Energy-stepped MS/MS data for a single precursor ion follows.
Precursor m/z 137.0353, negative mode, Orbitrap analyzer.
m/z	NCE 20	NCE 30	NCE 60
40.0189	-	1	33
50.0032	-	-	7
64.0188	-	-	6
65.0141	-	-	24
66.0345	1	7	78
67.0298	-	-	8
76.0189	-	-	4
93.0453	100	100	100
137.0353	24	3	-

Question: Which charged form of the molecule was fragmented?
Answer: [M-H]-
Question: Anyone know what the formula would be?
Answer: C6H6N2O2
Question: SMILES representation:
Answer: [nH]1cncc1C=CC(=O)O
Question: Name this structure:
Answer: urocanic acid
Question: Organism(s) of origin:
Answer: Homo sapiens
